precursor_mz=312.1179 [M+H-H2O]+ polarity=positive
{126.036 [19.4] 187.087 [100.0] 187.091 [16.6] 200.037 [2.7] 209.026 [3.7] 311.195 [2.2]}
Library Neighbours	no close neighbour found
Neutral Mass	329.1198
Candidate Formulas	C17H19N3O2S (+4.2 ppm), C12H20ClN7S (+6.8 ppm), C19H20ClNO2 (+8.9 ppm), C10H16FN9OS (+8.9 ppm); 51 CHNOPSFCl formulas within 10 ppm
Formula	C17H19N3O2S
Precursor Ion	C17H18N3OS+
Fragments	187.087 C11H11N2O+, 126.036 C6H8NS+
Smiles	Cc1cnc(C(C)NC(=O)c2ccccc2N2CCCC2=O)s1
Name	N-[1-(5-methyl-1,3-thiazol-2-yl)ethyl]-2-(2-oxopyrrolidin-1-yl)benzamide
Instrument	Bruker timsTOF Pro 2
Collision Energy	20 eV
Ccs	168.2
